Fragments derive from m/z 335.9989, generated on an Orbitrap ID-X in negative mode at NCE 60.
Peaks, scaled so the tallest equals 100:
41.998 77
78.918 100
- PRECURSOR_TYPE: [M-H]-
- What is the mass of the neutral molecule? 337.0062
- What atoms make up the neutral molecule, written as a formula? C13H12BrN3O3
- Formula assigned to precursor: C13H11BrN3O3-
- Peak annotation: 78.918 Br-, 41.998 CNO-
- Motif-indicating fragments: 78.918 = bromide; 41.998 = cyanate
- Which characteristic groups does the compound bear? amide; pyridine; furan; aryl bromide
- Enter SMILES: O=C(NCCNC(=O)c1ccc(Br)o1)c1cccnc1
